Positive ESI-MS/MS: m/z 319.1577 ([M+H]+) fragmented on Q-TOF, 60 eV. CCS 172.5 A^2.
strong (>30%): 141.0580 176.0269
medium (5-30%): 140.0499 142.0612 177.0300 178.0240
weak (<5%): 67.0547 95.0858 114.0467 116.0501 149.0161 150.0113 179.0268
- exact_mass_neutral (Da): 318.1499
- Formula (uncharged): C18H23ClN2O
- How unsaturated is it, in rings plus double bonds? 8
- Anyone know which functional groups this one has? alcohol, tertiary amine, benzene ring, pyridine, aryl chloride
- Can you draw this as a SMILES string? CN(Cc1ccc(Cl)c2cccnc12)C1CCC(CO)CC1
